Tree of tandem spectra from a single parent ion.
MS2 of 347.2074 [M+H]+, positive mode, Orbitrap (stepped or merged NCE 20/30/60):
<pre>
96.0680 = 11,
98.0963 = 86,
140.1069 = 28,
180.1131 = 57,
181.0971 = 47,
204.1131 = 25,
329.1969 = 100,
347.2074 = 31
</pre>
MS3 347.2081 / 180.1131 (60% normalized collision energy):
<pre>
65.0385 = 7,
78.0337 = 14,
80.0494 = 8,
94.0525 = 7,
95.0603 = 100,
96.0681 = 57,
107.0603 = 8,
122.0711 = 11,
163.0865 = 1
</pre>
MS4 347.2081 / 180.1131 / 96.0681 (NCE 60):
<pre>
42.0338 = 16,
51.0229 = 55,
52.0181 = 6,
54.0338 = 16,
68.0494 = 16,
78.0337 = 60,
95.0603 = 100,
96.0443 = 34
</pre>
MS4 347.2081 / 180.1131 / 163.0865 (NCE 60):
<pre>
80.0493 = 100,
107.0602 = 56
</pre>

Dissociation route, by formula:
C18H27N4O3+, minus C9H13NO2 gives C9H14N3O+, minus C4H6NO gives C5H8N2+
C18H27N4O3+, minus C9H13NO2 gives C9H14N3O+, minus H3N gives C9H11N2O+
1. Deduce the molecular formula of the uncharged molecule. C18H26N4O3
2. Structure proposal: CC(=O)NC1(C(=O)Nc2ccc(N3CCOCC3)cn2)CCCCC1
